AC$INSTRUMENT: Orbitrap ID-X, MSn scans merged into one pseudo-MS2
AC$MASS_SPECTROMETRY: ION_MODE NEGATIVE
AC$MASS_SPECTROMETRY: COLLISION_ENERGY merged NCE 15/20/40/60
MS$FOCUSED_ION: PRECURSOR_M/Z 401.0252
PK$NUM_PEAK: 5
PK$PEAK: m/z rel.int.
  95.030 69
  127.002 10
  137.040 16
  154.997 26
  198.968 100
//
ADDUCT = [M+Cl]-
FORMULA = C18H16F2O2S2
FRAGMENTS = 95.030 C6H4F-
SMILES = O=C(CSCCSCC(=O)c1ccc(F)cc1)c1ccc(F)cc1
